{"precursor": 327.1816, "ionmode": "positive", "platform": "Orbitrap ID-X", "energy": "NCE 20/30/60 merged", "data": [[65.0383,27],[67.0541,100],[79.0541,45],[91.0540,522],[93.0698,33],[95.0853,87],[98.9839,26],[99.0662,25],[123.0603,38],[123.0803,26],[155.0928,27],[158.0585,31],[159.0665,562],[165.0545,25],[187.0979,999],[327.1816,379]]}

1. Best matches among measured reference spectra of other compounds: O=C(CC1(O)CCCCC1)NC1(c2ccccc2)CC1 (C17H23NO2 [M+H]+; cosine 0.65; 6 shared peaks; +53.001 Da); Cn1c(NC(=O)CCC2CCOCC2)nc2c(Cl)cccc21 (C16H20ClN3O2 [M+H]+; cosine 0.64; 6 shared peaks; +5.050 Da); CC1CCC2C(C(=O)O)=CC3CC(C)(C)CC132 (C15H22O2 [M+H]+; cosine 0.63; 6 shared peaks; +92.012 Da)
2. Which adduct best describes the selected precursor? [M+H]+
3. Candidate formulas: C18H22N4O2 (+0.1 ppm), C10H24ClFN8O (-0.7 ppm), C11H22N10S (-2.0 ppm), C13H22F4N4O (+4.1 ppm), C17H26O6 (+4.2 ppm); 18 CHNOPSFCl formulas within 5 ppm
4. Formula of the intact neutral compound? C18H22N4O2
5. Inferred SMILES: CCn1c(NC(=O)CCC2CCOCC2)nc2cc(C#N)ccc21
